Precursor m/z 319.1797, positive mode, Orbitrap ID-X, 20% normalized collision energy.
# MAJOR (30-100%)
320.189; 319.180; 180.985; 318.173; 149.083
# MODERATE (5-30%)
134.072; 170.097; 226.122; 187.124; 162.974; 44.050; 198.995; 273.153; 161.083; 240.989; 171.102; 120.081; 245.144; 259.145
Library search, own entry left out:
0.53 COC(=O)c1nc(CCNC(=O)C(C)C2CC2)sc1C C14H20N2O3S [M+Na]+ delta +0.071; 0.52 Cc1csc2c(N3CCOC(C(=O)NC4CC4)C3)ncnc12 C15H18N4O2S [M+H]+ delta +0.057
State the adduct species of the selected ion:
[M]+
Possible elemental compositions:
C16H30FNS2 (-0.4 ppm), C19H21N5 (+1.7 ppm), C11H22F5N5 (+2.2 ppm); 9 CHNOPSFCl formulas within 5 ppm
Which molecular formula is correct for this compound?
C19H21N5
In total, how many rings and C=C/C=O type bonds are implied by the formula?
12
